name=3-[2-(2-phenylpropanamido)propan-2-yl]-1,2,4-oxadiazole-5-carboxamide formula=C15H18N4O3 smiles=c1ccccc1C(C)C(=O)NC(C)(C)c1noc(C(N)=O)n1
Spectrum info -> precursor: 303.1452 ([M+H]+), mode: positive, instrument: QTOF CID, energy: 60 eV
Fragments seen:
105.071 100
103.055 21
79.055 19
77.040 22
